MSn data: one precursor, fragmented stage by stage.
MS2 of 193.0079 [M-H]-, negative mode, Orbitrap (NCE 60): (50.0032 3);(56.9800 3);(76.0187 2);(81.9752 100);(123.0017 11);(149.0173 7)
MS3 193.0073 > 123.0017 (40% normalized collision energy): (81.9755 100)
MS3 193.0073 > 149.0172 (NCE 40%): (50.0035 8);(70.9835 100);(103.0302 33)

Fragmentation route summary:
C8H5N2O2S- -(CO2)-> C7H5N2S-
- Top-ranked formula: C8H6N2O2S
- Which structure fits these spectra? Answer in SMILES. c1(C)nsc2ncc(C(=O)O)cc12
